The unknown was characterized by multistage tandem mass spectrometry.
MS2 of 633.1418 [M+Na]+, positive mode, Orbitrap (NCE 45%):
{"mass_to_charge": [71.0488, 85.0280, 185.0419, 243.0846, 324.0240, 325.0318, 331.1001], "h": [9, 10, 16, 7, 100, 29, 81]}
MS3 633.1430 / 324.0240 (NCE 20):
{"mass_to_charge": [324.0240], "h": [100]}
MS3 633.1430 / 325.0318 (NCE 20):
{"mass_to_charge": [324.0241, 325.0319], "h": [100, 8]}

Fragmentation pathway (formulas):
C27H30NaO16+, minus C12H21O9 gives C15H9NaO7+
C27H30NaO16+, minus C12H20O9 gives C15H10NaO7+
Question: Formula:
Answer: C27H30O16
Question: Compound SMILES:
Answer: CC1OC(OCC2OC(Oc3c(-c4ccc(O)c(O)c4)oc4cc(O)cc(O)c4c3=O)C(O)C(O)C2O)C(O)C(O)C1O
Question: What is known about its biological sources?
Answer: Hypericum perforatum, Styphnolobium japonicum, Vitis vinifera, Ginkgo biloba, among others
